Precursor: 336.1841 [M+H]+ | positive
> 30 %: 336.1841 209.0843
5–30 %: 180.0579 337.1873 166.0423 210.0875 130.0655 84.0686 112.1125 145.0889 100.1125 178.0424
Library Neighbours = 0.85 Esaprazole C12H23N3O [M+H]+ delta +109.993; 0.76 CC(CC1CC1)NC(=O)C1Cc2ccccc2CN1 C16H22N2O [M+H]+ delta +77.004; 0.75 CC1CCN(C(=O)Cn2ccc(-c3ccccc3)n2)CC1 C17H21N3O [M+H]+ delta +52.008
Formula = C18H26ClN3O
Precursor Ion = C18H27ClN3O+
Fragments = 209.0843 C11H14ClN2+, 180.0579 C10H11ClN+, 166.0423 C9H9ClN+, 145.0889 C10H11N+, 130.0655 C9H8N+, 112.1125 C7H14N+, 100.1125 C6H14N+, 84.0686 C4H8N2+
Smiles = CC1CCN(C(=O)CN2CCNCC2c2cccc(Cl)c2)CC1
Instrument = Bruker timsTOF Pro 2
Collision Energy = 20/40/60 eV combined
Ccs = 178.0
